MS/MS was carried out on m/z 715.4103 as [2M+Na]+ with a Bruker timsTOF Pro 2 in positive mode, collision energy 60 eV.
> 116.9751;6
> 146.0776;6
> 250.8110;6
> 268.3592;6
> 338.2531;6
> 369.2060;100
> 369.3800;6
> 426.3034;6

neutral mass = 346.2117
formula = C17H26N6O2
